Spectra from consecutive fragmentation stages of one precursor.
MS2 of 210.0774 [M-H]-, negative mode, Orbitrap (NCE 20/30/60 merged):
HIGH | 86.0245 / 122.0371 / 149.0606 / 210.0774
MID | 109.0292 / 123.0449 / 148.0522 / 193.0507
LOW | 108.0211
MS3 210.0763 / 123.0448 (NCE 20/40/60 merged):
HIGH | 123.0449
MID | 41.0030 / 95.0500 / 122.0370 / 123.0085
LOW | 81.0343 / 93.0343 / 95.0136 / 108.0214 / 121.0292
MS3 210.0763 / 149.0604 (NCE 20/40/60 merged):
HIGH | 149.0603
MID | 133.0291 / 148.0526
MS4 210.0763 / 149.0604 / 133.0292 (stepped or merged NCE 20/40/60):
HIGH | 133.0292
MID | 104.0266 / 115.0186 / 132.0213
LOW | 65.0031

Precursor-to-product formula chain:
C10H12NO4-, minus C3H5NO2 gives C7H7O2-
C10H12NO4-, minus CH3NO2 gives C9H9O2-, minus CH4 gives C8H5O2-
Chemical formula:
C10H13NO4
In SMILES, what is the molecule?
CC(N)(Cc1ccc(O)c(O)c1)C(=O)O
Substance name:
methyldopa
